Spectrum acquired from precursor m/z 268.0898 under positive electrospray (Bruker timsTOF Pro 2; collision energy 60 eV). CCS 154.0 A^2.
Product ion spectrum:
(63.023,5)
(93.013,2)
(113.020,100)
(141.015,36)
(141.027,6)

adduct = [M+H]+
neutral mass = 267.0819
precursor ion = C12H12F2N3O2+
fragments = 141.015 C7H3F2O+; 113.020 C6H3F2+
formula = C12H11F2N3O2
rdbe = 8
groups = amide; benzene ring; aryl fluoride
smiles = Cc1noc(C(C)NC(=O)c2ccc(F)cc2F)n1
